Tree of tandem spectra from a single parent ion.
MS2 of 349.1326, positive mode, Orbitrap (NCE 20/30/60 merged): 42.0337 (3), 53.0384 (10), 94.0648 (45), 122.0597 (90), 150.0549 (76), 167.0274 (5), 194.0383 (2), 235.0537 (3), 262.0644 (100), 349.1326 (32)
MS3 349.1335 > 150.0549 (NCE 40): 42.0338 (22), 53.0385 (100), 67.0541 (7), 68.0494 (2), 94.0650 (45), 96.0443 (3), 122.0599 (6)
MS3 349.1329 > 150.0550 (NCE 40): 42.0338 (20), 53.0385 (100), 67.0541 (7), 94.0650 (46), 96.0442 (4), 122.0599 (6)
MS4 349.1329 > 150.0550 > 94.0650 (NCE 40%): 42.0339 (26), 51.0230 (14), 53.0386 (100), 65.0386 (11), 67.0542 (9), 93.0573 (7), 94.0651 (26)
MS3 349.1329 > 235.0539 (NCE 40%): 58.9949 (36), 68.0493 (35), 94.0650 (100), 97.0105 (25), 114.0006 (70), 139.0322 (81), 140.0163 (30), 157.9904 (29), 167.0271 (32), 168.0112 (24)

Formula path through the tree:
C16H21N4O3S+ -(C8H13N3OS)-> C8H8NO2+ -(C2O2)-> C6H8N+
{"adduct": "[M+H]+", "formula": "C16H20N4O3S", "smiles": "Cc1nc(C2CC2)oc1C(=O)Nc1nc(CN2CCOCC2)cs1"}
